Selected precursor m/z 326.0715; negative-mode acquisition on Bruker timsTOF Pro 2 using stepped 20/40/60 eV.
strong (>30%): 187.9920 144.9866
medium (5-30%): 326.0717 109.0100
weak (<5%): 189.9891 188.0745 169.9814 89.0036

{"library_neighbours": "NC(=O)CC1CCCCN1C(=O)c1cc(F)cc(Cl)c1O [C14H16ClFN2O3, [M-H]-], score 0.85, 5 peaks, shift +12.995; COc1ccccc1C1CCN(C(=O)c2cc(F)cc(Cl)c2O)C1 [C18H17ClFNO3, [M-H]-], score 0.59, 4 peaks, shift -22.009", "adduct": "[M-H]-", "neutral_mass": "327.0786", "formula": "C14H15ClFN3O3", "groups": "amide; phenol; benzene ring; aryl fluoride; aryl chloride", "smiles": "CC(C)c1noc(CCNC(=O)c2cc(F)cc(Cl)c2O)n1"}
